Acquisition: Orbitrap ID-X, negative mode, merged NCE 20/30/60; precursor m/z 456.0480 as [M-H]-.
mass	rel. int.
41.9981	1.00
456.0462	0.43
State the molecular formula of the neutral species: C18H14F3N3O6S
Give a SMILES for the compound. Cc1cc(-n2c(=O)[nH]c(=O)n(C)c2=O)ccc1Oc1ccc(S(=O)(=O)C(F)(F)F)cc1
Any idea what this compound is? Ponazuril
